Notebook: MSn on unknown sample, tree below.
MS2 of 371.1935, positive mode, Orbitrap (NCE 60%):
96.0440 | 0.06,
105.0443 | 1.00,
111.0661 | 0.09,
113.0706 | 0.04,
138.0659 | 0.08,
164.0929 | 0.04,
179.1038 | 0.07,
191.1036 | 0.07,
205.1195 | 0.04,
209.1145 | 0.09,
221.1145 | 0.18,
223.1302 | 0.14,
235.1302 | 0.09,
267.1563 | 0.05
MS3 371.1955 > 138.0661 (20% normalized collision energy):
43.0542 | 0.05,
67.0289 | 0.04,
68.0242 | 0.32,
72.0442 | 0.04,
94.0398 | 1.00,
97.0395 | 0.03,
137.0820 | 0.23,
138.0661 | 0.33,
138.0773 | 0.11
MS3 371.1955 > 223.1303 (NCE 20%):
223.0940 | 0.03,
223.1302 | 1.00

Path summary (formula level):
C17H23N8O2+ -(C8H8N2O)-> C9H15N6O+
Question: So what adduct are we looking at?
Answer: [M+H]+
Question: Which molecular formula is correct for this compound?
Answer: C17H22N8O2
Question: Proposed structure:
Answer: C(=NNc1nc(N2CCOCC2)nc(N2CCOCC2)n1)c1ccccn1
